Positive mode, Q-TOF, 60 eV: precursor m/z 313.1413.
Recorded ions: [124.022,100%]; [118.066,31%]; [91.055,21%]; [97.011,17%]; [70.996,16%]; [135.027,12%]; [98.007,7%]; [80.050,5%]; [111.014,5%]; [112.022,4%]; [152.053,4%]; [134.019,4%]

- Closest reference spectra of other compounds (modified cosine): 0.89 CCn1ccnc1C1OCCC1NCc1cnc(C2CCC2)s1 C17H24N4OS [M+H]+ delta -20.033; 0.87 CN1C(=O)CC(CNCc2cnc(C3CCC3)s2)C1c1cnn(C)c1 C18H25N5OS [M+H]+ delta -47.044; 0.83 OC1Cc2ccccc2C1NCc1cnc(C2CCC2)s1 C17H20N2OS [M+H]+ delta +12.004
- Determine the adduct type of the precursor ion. [M+H]+
- Enter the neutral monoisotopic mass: 312.1330
- Neutral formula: C15H24N2OS2
- Molecular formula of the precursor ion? C15H25N2OS2+
- Top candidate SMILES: CC1(C)CCN(Cc2cnc(C3CCC3)s2)CCS1=O
